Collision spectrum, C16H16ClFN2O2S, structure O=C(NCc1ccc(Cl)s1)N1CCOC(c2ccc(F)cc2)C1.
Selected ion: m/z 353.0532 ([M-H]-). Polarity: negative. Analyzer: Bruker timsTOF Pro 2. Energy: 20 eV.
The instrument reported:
110.008;0.070
119.050;0.044
135.986;0.053
137.041;0.086
150.073;0.299
151.056;0.056
160.077;0.669
171.962;0.051
180.083;1.000
317.077;0.137
353.054;0.168
CCS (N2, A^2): 182.4
